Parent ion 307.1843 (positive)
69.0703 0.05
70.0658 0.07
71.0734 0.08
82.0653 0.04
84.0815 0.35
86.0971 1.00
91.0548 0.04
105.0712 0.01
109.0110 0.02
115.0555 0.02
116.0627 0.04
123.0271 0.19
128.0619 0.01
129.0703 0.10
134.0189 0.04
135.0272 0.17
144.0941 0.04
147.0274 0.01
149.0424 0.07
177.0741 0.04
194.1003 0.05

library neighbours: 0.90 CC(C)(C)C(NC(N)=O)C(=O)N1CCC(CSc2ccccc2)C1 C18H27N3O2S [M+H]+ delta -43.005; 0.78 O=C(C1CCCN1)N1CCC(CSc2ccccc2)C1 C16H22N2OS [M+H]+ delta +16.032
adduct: [M+H]+
formula: C17H26N2OS
fragments: 149.0424 C9H9S+, 135.0272 C8H7S+, 123.0271 C7H7S+, 86.0971 C5H12N+, 84.0815 C5H10N+, 71.0734 C4H9N+, 70.0658 C4H8N+, 69.0703 C5H9+
rdbe: 6
smiles: c1ccccc1SCC1CCN(C(=O)C(N)C(C)(C)C)C1
instrument: Bruker timsTOF Pro 2
collision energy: 60 eV
ccs: 168.3
